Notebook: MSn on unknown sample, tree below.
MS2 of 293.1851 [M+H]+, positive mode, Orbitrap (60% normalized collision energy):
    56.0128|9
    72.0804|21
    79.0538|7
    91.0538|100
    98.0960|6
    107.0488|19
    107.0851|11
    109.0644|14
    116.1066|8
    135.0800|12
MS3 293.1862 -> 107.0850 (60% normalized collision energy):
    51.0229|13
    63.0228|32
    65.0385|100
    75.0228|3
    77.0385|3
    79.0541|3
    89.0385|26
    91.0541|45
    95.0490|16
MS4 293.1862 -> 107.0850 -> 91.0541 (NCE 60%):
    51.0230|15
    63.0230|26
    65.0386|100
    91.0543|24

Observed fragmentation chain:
C16H25N2O3+ -(C8H14N2O3)-> C8H11+ -(CH4)-> C7H7+
- What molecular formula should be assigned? C16H24N2O3
- Proposed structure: CCOc1ccccc1CNC(=O)N1CCCOC(C)C1
